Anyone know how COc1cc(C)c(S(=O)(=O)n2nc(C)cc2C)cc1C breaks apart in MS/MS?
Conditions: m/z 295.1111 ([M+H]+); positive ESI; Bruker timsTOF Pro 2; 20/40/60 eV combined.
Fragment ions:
Mass,int
77.0399,13
79.0555,10
91.0552,31
103.0552,15
105.0708,16
135.0813,100
151.0762,18
199.0428,61
